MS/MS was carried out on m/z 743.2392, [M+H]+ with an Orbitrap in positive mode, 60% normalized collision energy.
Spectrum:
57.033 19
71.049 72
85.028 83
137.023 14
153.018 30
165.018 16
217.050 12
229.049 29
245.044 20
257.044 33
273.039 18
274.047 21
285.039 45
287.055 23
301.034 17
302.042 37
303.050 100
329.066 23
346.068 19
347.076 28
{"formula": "C33H42O19", "smiles": "CC1OC(OCC2OC(Oc3c(-c4ccc(OCCO)c(OCCO)c4)oc4cc(OCCO)cc(O)c4c3=O)C(O)C(O)C2O)C(O)C(O)C1O", "name": "Troxerutin"}
